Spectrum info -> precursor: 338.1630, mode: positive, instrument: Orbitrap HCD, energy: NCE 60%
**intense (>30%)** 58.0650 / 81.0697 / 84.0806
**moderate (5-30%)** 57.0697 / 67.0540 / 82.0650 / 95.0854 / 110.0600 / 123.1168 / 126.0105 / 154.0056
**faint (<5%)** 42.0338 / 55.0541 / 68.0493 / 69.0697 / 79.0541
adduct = [M+H]+
neutral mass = 337.1557
formula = C17H24ClN3O2
class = Carboxylic acids and derivatives / Amino acids, peptides, and analogues
smiles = CC1(C)CC(NC(=O)C(=O)Nc2ccc(Cl)cc2)CC(C)(C)N1
